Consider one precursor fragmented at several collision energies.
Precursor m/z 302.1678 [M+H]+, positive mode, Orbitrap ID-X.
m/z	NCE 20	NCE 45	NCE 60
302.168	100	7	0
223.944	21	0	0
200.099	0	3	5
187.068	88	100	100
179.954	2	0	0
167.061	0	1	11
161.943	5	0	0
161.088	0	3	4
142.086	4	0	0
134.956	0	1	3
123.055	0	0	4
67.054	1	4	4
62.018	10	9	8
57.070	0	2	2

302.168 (C14H22F2N3O2+) dominates at low energy and 187.068 (C8H9F2N2O+) at high energy.
Candidate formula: C14H21F2N3O2. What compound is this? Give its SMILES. Cc1nn(CC(F)F)c(C)c1C(=O)N(C)C1CCCOC1.
